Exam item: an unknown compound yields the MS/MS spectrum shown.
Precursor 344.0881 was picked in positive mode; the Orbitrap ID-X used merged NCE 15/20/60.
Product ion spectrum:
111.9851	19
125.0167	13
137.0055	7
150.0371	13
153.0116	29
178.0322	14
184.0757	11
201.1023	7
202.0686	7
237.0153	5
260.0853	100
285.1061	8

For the [M+H]+ case the neutral comes to 344.0881 - 1.0073 = 343.0808 Da.
With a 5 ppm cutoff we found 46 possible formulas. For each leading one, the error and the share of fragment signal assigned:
C16H19ClFNO2S -0.2 ppm, 97%
C15H19FNO3PS +0.3 ppm, 97%
C17H17N3OS2 -1.4 ppm, 100%
C11H16F3N3O4S -1.6 ppm, 97%
C14H15F2N3O3S +1.8 ppm, 94%
Highest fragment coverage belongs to C17H17N3OS2, which deviates by -1.4 ppm and has RDBE 11.
Assigned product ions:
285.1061 C16H17N2OS+, loss of CHNS
260.0853 C13H14N3OS+, loss of C4H4S
184.0757 C12H10NO+, loss of C5H8N2S2
178.0322 C9H8NOS+, loss of C8H10N2S
153.0116 C6H5N2OS+, loss of C11H13NS
150.0371 C8H8NS+, loss of C9H10N2OS
125.0167 C5H5N2S+, loss of C12H13NOS
Assign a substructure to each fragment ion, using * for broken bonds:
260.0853 *C1NC(=S)NC(C)=C1C(=O)Nc1ccccc1C
153.0116 *C(=O)C1=C(C)NC(=S)NC1*
125.0167 *C1=C(C)NC(=S)NC1*
Hence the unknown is N1C(=S)NC(C)=C(C(=O)Nc2ccccc2C)C1c1cccs1, corresponding to C17H17N3OS2.
